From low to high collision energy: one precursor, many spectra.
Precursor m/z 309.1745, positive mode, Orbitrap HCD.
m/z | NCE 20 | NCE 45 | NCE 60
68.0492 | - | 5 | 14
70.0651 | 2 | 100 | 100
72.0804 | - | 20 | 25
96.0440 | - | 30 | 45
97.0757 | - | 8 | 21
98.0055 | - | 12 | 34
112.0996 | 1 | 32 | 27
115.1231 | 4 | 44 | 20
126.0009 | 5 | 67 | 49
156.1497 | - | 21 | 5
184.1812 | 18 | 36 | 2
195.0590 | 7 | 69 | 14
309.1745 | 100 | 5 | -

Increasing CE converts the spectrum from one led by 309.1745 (C15H25N4OS+) to one led by 70.0651 (C4H8N+).
Question: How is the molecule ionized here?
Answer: [M+H]+
Question: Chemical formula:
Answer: C15H24N4OS
Question: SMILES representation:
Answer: CCN1CCN(C2CCN(C(=O)Cc3cncs3)C2)CC1
Question: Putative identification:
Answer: 1-[3-(4-ethylpiperazin-1-yl)pyrrolidin-1-yl]-2-(1,3-thiazol-5-yl)ethan-1-one
